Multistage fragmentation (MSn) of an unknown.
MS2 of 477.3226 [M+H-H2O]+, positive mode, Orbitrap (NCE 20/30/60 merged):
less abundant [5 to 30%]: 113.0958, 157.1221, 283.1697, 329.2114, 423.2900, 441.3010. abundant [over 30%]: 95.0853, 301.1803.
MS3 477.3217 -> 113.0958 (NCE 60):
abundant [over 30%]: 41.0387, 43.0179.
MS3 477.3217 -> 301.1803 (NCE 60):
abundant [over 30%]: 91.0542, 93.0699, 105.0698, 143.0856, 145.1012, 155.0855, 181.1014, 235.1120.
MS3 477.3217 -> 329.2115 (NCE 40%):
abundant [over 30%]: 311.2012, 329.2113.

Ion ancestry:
C28H45O6+ -(C21H32O5)-> C7H13O+
C28H45O6+ -(C9H20O3)-> C19H25O3+
C28H45O6+ -(C7H16O3)-> C21H29O3+
Formula: C28H46O7
Class: Steroids and steroid derivatives / Bile acids, alcohols and derivatives
Smiles: CC(CC(O)C(C)(O)C1CCC2(O)C3=CC(=O)C4CC(O)C(O)CC4(C)C3CCC12C)C(C)(C)O
Name: Makisteron-A
Reported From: Taxus cuspidata, Rhaponticum carthamoides, Tinospora hainanensis and others
